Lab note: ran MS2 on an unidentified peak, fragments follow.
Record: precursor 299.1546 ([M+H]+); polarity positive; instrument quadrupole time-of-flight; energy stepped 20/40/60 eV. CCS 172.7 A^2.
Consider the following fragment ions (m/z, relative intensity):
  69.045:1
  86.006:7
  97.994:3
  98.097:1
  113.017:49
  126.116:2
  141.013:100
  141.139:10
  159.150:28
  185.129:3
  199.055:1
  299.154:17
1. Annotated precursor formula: C13H23N4O2S+
2. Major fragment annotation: 159.150 C8H19N2O+; 141.139 C8H17N2+; 141.013 C5H5N2OS+; 113.017 C4H5N2S+; 97.994 C3H2N2S+; 86.006 C3H4NS+
3. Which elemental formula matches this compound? C13H22N4O2S
4. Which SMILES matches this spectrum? CNc1ncc(C(=O)N2CCN(CC(C)O)CC2C)s1
